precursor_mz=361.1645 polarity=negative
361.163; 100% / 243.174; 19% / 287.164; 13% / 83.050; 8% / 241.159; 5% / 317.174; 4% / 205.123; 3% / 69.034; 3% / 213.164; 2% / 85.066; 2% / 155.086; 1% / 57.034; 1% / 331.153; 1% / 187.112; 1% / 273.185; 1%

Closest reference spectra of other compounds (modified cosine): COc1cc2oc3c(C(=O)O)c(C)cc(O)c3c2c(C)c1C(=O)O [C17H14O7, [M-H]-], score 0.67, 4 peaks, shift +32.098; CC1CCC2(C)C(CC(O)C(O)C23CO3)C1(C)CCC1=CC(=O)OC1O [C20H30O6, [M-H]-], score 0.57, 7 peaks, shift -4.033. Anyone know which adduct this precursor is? [M-H]-. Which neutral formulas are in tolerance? C21H27FO2S (+0.5 ppm), C20H26O6 (-3.2 ppm), C18H25F3O4 (+3.5 ppm); 33 CHNOPSFCl formulas within 5 ppm. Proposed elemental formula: C20H26O6. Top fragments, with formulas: 317.174 C19H25O4-, 287.164 C18H23O3-, 243.174 C17H23O-, 241.159 C17H21O-, 83.050 C5H7O-. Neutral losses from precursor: CO2 (carbon dioxide) to 317.174. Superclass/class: Terpene lactones. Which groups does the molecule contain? lactone; alcohol. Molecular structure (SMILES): CC1CCC23COC(=O)C2=CC(O)CC3C1(C)CCC1=CC(O)OC1=O. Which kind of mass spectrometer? Orbitrap ID-X. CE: merged NCE 20/45/60.
